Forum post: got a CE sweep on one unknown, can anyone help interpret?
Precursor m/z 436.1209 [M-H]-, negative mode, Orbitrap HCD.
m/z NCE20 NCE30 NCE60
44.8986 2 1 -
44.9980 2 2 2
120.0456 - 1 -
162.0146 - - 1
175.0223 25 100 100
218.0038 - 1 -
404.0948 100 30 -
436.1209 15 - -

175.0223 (C10H7OS-) becomes the base peak at high energy, while 404.0948 (C23H18NO4S-) holds that role at low energy.
- Assign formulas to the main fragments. 404.0948 C23H18NO4S-; 175.0223 C10H7OS-
- State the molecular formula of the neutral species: C24H23NO5S
- Class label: Organoheterocyclic compounds > Azoles > Oxazoles
- Structure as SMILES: COC(Cc1ccc(OCCc2nc(-c3ccccc3)oc2C)c2ccsc12)C(=O)O
- Which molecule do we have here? Aleglitazar
